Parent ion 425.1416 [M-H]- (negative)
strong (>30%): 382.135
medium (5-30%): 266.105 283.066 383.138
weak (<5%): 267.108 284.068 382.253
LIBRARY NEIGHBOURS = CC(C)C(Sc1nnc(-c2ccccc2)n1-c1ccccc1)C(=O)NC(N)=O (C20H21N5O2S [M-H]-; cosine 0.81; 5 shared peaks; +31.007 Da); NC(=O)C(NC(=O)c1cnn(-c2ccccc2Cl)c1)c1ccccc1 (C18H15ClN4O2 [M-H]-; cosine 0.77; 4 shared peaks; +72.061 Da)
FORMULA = C20H22N6O3S
FRAGMENTS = 382.135 C19H20N5O2S-; 283.066 C14H11N4OS-
NEUTRAL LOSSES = CHNO (isocyanic acid) to 382.135
RDBE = 13
SMILES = COc1ccc(-n2c(SC(C(=O)NC(N)=O)C(C)C)nnc2-c2ccncc2)cc1
INSTRUMENT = Bruker timsTOF Pro 2
COLLISION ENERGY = 20 eV
CCS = 199.0
